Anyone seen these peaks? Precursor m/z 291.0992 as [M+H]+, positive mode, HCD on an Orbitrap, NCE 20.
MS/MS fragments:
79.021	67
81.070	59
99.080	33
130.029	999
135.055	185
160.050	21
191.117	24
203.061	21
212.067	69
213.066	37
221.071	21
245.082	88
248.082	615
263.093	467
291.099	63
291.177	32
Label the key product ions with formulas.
130.029 C8H4NO+
What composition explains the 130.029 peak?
C8H4NO+
Fragment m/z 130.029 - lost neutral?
C7H7N5
Composition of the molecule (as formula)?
C15H10N6O
State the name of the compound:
3-Cyano-N-[3-(1H-tetrazol-5-yl)-phenyl]-benzamide
What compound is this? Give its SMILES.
n1nc(-c2cccc(NC(=O)c3cccc(C#N)c3)c2)n[nH]1
